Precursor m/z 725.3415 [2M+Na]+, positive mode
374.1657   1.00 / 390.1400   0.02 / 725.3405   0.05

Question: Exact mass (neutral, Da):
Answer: 351.1758
Question: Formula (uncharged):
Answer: C18H23F2N3O2
Question: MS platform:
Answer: Bruker timsTOF Pro 2
Question: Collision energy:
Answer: 20 eV
Question: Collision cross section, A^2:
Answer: 248.9
